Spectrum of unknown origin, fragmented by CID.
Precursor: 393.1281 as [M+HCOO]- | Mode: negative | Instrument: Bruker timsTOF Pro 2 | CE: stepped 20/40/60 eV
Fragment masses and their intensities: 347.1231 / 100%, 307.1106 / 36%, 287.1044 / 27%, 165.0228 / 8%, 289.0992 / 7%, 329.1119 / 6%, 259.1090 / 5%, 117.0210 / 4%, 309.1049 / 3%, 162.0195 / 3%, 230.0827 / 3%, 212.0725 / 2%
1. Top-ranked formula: C15H19F3N2O4
2. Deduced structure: CCc1occ(C(F)(F)F)c1C(=O)N1CC(O)C(CC(=O)NC)C1
